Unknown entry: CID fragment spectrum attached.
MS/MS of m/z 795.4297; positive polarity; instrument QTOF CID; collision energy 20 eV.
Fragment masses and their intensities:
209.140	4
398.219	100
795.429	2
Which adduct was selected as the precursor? [2M+H]+. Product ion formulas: 398.219 C21H28N5O3+; 209.140 C10H17N4O+. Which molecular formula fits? C21H27N5O3. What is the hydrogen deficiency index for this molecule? 11. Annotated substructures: urea, benzene ring, pyrrolidine. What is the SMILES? Cn1c(C2C(C3CC3)CCN2C(=O)NCc2cccc3c2CCOC3)n[nH]c1=O.
